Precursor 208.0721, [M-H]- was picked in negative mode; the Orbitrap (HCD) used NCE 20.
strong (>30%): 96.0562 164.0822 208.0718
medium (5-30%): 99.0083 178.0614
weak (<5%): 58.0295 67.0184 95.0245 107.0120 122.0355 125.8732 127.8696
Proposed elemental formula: C9H11N3O3. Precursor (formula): C9H10N3O3-. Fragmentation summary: 178.0614 C8H8N3O2-, 164.0822 C8H10N3O-, 122.0355 C5H4N3O-, 99.0083 C4H3O3-, 96.0562 C4H6N3-. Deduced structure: n1(C)cc(N2CC(C(=O)O)CC2=O)cn1.
